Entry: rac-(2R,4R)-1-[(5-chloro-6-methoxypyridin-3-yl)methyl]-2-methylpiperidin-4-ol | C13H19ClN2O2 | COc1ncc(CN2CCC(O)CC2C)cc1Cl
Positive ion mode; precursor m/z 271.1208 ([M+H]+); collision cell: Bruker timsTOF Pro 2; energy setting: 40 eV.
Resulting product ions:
- 87.0000 [504]
- 93.0576 [26]
- 114.9949 [149]
- 120.0449 [25]
- 128.0268 [122]
- 129.0106 [23]
- 156.0215 [1000]
